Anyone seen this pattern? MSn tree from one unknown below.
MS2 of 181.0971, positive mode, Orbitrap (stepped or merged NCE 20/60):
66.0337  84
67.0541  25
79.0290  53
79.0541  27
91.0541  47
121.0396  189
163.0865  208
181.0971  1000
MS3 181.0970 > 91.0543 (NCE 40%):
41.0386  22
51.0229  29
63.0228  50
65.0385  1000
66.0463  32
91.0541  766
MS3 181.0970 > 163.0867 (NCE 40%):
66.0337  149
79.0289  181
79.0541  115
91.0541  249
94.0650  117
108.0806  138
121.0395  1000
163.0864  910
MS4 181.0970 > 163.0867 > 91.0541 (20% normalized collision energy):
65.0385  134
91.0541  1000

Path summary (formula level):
C9H13N2O2+ -(H2O)-> C9H11N2O+
Determine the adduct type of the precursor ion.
[M+H]+
Top-ranked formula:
C9H12N2O2
Compound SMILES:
CC1CCc2[nH]nc(C(=O)O)c2C1
